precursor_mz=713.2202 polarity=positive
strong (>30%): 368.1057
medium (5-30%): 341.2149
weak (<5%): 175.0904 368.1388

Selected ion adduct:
[2M+Na]+
What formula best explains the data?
C17H19N3O3S
Any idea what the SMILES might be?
s1c(C(=O)NCC2(C(N)=O)CCOCC2)cnc1-c1ccccc1
Identity:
N-[(4-carbamoyloxan-4-yl)methyl]-2-phenyl-1,3-thiazole-5-carboxamide
MS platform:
Bruker timsTOF Pro 2
Which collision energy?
20/40/60 eV combined
CCS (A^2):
262.7
